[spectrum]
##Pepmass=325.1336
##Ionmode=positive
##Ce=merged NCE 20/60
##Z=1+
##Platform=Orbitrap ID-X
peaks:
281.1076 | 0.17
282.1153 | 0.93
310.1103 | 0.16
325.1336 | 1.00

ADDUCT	[M+H]+
FORMULA	C22H16N2O
FRAGMENTS	310.1103 C21H14N2O+, 282.1153 C20H14N2+, 281.1076 C20H13N2+
RDBE	16
GROUPS	methoxy, benzene ring, pyridine, indole
SMILES	COc1ccc2[nH]c3c(-c4cccc5ccccc45)nccc3c2c1
